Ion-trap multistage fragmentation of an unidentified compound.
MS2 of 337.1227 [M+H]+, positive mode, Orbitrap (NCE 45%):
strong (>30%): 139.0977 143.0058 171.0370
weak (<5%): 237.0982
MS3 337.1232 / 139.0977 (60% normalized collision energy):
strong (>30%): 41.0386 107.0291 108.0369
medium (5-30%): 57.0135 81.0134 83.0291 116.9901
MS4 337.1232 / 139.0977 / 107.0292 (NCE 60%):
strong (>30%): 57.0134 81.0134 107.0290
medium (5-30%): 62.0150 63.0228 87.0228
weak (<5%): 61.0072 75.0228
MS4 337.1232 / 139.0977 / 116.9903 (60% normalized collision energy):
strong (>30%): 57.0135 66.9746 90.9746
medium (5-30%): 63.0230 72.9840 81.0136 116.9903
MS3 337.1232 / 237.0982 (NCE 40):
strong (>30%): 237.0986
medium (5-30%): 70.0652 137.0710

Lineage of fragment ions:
C16H19ClFN4O+, minus C10H8ClFO gives C6H11N4+
formula	C16H18ClFN4O
smiles	Cc1nnc(NC(=O)C(C)(C)c2ccc(Cl)cc2F)n1C1CC1
